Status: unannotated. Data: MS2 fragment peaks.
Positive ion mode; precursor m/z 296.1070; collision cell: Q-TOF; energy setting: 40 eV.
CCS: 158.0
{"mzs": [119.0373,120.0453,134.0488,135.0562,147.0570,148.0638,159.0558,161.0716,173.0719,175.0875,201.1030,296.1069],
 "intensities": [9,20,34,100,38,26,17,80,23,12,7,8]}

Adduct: [M+H]+
Formula: C13H17N3O3S
Groups: aniline nitrogen, sulfonamide, pyridine, piperazine, furan
Smiles: CC1CN(c2nccc3occc23)CCN1S(C)(=O)=O
